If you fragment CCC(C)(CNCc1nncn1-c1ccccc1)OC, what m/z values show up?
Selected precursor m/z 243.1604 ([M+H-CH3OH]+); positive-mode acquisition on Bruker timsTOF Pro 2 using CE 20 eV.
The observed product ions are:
98.0967 (I=20) C6H12N+
146.0718 (I=100) C8H8N3+
175.0983 (I=5) C9H11N4+
243.1609 (I=45) C14H19N4+
CCS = 161.3
